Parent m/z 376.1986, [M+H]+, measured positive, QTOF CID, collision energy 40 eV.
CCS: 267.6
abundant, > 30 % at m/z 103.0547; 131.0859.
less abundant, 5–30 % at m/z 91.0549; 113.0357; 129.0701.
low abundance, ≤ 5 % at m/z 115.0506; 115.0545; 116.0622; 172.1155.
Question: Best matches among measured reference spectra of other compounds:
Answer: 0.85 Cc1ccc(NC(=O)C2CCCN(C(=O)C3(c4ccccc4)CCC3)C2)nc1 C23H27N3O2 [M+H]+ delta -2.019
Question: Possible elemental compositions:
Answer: C18H25N5O4 (+1.8 ppm), C10H29N7O6S (+3.5 ppm), C12H27F2N5O6 (-4.3 ppm), C11H30FN7O2S2 (+7.1 ppm); 56 CHNOPSFCl formulas within 10 ppm
Question: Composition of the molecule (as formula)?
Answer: C18H25N5O4
Question: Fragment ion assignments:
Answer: 131.0859 C10H11+, 103.0547 C8H7+, 91.0549 C7H7+
Question: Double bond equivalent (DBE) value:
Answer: 9
Question: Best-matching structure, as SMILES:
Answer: CNC(=O)NC(=O)CN(CC(=O)NC(=O)NC)CC1(c2ccccc2)CC1
